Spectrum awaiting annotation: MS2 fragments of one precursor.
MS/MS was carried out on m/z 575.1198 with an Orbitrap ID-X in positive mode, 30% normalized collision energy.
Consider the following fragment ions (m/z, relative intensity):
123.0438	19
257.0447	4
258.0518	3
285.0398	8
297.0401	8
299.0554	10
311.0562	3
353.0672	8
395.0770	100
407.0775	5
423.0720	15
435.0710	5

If [M+H]+ is correct, the neutral compound is 575.1198 - 1.0073 = 574.1125 Da.
At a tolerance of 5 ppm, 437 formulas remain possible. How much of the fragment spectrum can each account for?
C27H14F4N8O3 0.0 ppm, 100%
C31H18N4O8 +0.1 ppm, 100%
C30H22O12 +2.4 ppm, 100%
Equal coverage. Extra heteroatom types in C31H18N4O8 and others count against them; C30H22O12 stands (+2.4 ppm, RDBE 20).
MS2 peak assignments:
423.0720 C22H15O9+, loss of C8H8O3
395.0770 C21H15O8+, loss of C9H8O4
299.0554 C16H11O6+, loss of C14H12O6
285.0398 C15H9O6+, loss of C15H14O6
123.0438 C7H7O2+, loss of C23H16O10
Each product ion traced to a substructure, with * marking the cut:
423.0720 *Cc1c(O)cc2c(c1O*)C1(C(=O)O2)c2c(O)cc(O)cc2OC1c1ccc(O)c(O)c1
395.0770 *c1c(O)cc2c(c1*)C1(C(=O)O2)c2c(O)cc(O)cc2OC1c1ccc(O)c(O)c1
285.0398 *C(=O)C1(*)c2c(O)cc(O)cc2OC1c1ccc(O)c(O)c1
What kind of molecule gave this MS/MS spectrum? Phenylpropanoids and polyketides / 2-arylbenzofuran flavonoids
Taxonomic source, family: Pinaceae
The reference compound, O=C1Oc2cc(O)c3c(c2C12c1c(O)cc(O)cc1OC2c1ccc(O)c(O)c1)OC(c1ccc(O)c(O)c1)C(O)C3, has the formula C30H22O12.
